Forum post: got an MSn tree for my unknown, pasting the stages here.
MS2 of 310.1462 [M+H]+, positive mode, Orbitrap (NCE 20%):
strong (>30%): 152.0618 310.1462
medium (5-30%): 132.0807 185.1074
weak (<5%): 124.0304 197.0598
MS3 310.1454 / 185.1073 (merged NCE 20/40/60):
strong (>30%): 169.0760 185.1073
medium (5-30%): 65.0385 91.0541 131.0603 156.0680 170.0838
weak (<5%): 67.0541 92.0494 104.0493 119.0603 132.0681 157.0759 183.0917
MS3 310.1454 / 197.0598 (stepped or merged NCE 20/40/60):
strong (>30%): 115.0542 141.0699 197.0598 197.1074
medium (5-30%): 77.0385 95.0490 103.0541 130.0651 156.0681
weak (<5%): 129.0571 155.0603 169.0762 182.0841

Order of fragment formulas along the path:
C17H17FN5+, minus C5H4FN3 gives C12H13N2+
- Suggest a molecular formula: C17H16FN5
- Which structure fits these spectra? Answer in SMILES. C1(n2c(C3CC3)nc3ccccc32)CN(c2ncc(F)cn2)C1
